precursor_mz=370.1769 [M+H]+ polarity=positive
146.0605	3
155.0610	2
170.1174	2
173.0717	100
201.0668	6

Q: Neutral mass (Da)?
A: 369.1689
Q: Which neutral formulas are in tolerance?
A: C20H23N3O4 (+2.1 ppm), C18H20FN7O (-4.6 ppm), C25H23NO2 (-8.8 ppm), C8H20F5N9O2 (+9.8 ppm); 66 CHNOPSFCl formulas within 10 ppm
Q: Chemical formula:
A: C20H23N3O4
Q: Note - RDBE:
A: 11
Q: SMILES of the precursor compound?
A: c1ccc2c(C)nn(CC(=O)N3C(C(=O)O)CC4CCCCC43)c(=O)c2c1
Q: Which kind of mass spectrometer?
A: Bruker timsTOF Pro 2
Q: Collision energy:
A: 40 eV
Q: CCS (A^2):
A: 185.9
